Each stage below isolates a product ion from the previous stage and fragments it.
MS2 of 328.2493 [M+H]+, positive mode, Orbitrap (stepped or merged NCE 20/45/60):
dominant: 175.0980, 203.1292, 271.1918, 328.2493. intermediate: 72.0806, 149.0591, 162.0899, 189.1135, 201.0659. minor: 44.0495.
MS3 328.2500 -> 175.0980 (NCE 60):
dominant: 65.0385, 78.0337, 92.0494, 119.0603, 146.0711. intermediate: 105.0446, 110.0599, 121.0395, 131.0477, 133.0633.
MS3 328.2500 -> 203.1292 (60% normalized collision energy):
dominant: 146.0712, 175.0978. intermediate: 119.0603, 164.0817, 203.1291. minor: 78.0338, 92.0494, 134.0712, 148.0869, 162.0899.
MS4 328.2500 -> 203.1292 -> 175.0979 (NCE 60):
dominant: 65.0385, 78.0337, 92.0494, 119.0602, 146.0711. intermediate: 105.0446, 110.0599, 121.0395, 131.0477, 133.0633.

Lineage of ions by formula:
C19H30N5+ -(C10H19N)-> C9H11N4+
C19H30N5+ -(C8H15N)-> C11H15N4+ -(C2H4)-> C9H11N4+
From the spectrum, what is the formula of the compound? C19H29N5. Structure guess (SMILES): Cc1c(C)n(C2CCCC2)c2ncnc(N3CCCN(C)CC3)c12.
